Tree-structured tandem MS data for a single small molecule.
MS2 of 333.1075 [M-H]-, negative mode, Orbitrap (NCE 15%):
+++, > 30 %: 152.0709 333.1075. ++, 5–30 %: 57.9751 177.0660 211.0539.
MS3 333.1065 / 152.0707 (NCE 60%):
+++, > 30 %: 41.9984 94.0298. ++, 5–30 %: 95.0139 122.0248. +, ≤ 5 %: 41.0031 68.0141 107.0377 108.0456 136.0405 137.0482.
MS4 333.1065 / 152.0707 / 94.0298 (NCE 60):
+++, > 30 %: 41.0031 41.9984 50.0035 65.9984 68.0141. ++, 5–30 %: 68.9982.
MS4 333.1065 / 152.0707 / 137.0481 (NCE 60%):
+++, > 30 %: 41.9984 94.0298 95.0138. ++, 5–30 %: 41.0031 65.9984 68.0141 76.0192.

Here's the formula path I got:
C17H18FN2O2S-, minus C9H8FNS gives C8H10NO2-, minus C3H6O gives C5H4NO-
C17H18FN2O2S-, minus C9H8FNS gives C8H10NO2-, minus CH3 gives C7H7NO2-
- Which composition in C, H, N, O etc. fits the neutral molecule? C17H19FN2O2S
- Can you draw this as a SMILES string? c1cc(F)ccc1CCNC(=S)Nc1cc(OC)cc(OC)c1
